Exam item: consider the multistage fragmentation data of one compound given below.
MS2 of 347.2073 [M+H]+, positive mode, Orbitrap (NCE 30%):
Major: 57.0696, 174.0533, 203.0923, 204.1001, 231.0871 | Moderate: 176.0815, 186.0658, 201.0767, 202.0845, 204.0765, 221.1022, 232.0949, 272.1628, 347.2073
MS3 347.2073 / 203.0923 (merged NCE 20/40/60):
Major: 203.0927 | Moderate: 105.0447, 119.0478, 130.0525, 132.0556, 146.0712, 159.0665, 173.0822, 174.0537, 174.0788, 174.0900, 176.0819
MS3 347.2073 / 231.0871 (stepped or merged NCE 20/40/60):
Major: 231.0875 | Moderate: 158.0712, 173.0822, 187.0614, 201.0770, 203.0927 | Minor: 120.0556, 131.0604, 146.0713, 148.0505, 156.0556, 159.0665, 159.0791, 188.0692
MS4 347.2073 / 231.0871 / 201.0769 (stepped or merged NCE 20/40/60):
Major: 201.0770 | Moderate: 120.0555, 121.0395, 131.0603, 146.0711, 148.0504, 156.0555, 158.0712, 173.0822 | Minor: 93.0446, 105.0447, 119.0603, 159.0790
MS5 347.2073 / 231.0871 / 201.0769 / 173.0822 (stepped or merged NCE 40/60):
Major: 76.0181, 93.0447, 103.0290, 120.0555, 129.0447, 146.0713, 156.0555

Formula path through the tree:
C18H27N4O3+, minus C8H16O2 gives C10H11N4O+
C18H27N4O3+, minus C7H16O gives C11H11N4O2+, minus CH2O gives C10H9N4O+, minus CO gives C9H9N4+
formula: C18H26N4O3
smiles: CCCCC(CC)C(=O)Nc1ccc(N2CCOCC2)c2nonc12
name: 2-ethyl-N-[7-(4-morpholinyl)-2,1,3-benzoxadiazol-4-yl]hexanamide
